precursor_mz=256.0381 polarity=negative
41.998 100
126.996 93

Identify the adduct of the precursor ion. [M-H]-. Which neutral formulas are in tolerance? C11H12ClNO4 (-0.4 ppm), C6H9F2N3O6 (-2.2 ppm), C12H13ClFNS (+4.9 ppm); 15 CHNOPSFCl formulas within 5 ppm. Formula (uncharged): C11H12ClNO4. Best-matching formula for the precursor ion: C11H11ClNO4-. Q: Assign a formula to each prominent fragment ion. 126.996 C6H4ClO-, 41.998 CNO-. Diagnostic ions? 41.998 = cyanate. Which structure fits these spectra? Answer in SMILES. CN(CCC(=O)O)C(=O)c1cc(O)ccc1Cl. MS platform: Orbitrap ID-X. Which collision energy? NCE 60.
